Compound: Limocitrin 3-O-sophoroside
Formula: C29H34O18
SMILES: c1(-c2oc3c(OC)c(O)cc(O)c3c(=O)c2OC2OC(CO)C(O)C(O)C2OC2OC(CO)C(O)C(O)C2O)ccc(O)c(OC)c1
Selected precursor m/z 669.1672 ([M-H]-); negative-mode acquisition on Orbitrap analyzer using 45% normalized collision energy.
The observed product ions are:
[301.0352, 11] C15H9O7-
[302.0430, 3] C15H10O7-
[329.0301, 100] C16H9O8-
[330.0378, 19] C16H10O8-
[344.0534, 43] C17H12O8-
[345.0612, 5] C17H13O8-
